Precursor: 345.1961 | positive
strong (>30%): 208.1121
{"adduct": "[M+H]+", "candidate_formulas": "C23H24N2O (-0.1 ppm), C13H30F2N4S2 (+2.4 ppm), C13H30FN2O5P (+3.4 ppm), C12H26F2N4O5 (+4.9 ppm); 20 CHNOPSFCl formulas within 5 ppm", "formula": "C23H24N2O", "fragments": "208.1121 C15H14N+", "smiles": "CCn1c2ccccc2c2cc(CNCc3ccccc3OC)ccc21", "name": "HLCL-61", "instrument": "Orbitrap ID-X", "collision_energy": "NCE 15%"}
